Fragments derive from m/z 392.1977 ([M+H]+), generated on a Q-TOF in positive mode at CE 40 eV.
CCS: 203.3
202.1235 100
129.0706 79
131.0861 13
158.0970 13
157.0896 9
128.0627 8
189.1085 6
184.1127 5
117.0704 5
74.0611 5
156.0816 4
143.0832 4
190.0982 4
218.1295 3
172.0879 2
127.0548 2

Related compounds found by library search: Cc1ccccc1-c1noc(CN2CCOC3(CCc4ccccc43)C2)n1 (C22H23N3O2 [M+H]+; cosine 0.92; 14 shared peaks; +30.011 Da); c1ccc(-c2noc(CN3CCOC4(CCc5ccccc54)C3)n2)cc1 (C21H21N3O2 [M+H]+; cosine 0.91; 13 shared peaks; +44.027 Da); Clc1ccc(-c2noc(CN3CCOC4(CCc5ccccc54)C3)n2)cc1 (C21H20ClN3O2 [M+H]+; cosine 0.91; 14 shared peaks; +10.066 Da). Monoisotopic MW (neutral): 391.1896. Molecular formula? C23H25N3O3. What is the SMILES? CCOc1ccc(-c2noc(CN3CCOC4(CCc5ccccc54)C3)n2)cc1.
